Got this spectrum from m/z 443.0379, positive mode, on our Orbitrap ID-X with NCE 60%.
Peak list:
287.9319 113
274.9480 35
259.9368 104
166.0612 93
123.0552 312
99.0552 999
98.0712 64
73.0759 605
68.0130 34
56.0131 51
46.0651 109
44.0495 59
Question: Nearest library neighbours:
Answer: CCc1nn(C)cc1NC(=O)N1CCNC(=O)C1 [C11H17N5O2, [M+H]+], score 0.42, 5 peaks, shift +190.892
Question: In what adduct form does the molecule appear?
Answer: [M+H]+
Question: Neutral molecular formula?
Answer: C16H16FIN4O2
Question: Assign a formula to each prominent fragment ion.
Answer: 166.0612 C7H8N3O2+, 123.0552 C6H7N2O+, 73.0759 C3H9N2+, 46.0651 C2H8N+, 44.0495 C2H6N+
Question: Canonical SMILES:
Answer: CN(C)C=Nc1cc(=O)n(C2CC2)c(=O)n1-c1ccc(I)cc1F
